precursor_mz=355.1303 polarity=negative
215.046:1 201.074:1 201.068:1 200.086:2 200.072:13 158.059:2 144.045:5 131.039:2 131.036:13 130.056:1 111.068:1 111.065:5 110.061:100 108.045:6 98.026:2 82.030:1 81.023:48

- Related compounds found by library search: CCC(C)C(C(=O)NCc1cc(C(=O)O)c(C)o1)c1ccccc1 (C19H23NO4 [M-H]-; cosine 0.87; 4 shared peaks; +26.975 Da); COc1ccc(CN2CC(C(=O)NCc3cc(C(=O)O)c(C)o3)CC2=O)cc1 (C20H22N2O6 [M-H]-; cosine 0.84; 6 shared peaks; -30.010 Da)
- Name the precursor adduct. [M-H]-
- What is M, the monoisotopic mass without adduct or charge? 356.1372
- Candidate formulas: C15H16F4N6 (+0.9 ppm), C19H20N2O5 (+1.0 ppm), C13H21N6O4P (+3.9 ppm); 84 CHNOPSFCl formulas within 10 ppm
- From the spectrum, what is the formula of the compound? C19H20N2O5
- Report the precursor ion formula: C19H19N2O5-
- Neutral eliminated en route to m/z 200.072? C7H9NO3
- Structure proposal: Cc1oc(CNC(=O)Cc2ccc(N3CCCC3=O)cc2)cc1C(=O)O
- Instrument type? Bruker timsTOF Pro 2
- CE: 60 eV
- Collision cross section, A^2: 179.3
